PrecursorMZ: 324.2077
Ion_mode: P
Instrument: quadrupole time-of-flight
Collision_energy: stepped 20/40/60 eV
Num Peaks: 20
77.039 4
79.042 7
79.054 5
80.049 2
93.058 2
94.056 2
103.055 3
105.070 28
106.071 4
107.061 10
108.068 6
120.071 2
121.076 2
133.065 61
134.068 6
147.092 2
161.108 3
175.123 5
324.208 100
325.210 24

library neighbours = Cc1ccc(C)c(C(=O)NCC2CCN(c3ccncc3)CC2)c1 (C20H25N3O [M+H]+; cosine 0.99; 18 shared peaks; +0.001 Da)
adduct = [M+H]+
formula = C20H25N3O
fragments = 133.065 C9H9O+, 107.061 C6H7N2+, 105.070 C8H9+
diagnostic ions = 77.039 = phenyl
smiles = Cc1cc(C)cc(C(=O)NCC2CCN(c3ccncc3)CC2)c1
name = 3,5-dimethyl-N-{[1-(pyridin-4-yl)piperidin-4-yl]methyl}benzamide
